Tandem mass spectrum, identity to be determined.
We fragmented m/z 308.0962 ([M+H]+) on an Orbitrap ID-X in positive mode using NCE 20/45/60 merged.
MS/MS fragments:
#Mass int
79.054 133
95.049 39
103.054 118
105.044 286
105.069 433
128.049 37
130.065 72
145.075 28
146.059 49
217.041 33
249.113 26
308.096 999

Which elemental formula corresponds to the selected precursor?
C16H14N5S+
Major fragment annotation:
217.041 C9H7N5S+, 105.069 C8H9+, 103.054 C8H7+, 79.054 C6H7+
Anyone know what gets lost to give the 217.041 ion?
C7H7
Give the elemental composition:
C16H13N5S
Propose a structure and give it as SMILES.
c1ccc(CCc2nn3c(-c4ccccn4)nnc3s2)cc1
